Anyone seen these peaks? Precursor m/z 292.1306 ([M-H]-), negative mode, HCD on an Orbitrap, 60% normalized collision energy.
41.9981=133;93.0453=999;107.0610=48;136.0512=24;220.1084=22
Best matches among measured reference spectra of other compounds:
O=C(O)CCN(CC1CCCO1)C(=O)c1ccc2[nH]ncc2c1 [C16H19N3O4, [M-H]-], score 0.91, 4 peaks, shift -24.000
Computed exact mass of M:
293.1376
Possible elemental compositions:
C14H19N3O4 (+1.1 ppm), C12H21F2N3OS (+1.8 ppm), C7H16F5N7 (-2.9 ppm); 10 CHNOPSFCl formulas within 5 ppm
Identify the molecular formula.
C14H19N3O4
Top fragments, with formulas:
93.0453 C5H5N2-, 41.9981 CNO-
Identify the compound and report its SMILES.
O1CCCC1CN(CCC(=O)O)C(=O)c1cc(C)ncn1
